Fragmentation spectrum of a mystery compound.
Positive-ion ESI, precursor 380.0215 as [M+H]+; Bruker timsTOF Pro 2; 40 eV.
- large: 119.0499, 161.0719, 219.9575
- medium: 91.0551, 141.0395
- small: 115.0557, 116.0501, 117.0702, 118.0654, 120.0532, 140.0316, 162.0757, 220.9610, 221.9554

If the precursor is [M+H]+, then M = 380.0215 - 1.0073 = 379.0142 Da.
Elemental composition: C16H12BrF2N3O, +2.8 ppm, RDBE 11.
How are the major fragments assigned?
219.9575 C7H5BrF2N+, loss of C9H8N2O
161.0719 C9H9N2O+, loss of C7H4BrF2N
141.0395 C7H5F2N+, loss of C9H8BrN2O
140.0316 C7H4F2N+, loss of C9H9BrN2O
Product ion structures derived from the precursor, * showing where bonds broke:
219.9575 *CNc1c(F)cc(F)cc1Br
161.0719 *c1nnc(-c2ccccc2C)o1
141.0395 *CNc1c(*)cc(F)cc1F
140.0316 *CNc1c(*)cc(F)cc1F
The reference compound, Cc1ccccc1-c1nnc(CNc2c(F)cc(F)cc2Br)o1, has the formula C16H12BrF2N3O.
